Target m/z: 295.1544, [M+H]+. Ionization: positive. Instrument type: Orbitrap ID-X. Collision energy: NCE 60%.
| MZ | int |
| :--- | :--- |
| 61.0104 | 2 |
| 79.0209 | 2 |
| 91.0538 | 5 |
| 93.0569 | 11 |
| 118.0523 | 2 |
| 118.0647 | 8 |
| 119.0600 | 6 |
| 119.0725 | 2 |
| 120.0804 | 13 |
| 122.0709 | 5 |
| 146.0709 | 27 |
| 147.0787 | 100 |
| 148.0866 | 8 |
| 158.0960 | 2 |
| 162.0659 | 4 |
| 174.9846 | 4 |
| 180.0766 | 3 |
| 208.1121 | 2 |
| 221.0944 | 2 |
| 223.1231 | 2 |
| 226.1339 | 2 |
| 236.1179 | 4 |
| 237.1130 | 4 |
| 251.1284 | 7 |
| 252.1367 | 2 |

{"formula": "C17H18N4O", "smiles": "Cc1cccc(N(C)C(=O)c2cc(C)nc3n[nH]c(C)c23)c1"}
